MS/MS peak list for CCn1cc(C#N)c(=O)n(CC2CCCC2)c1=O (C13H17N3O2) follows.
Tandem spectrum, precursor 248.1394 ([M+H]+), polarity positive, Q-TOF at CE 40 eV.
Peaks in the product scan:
68.0137 412
83.0865 45 C6H11+
95.0244 941
111.0204 21
138.0306 999 C5H4N3O2+
139.0273 25
166.0614 226 C7H8N3O2+
CCS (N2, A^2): 158.6
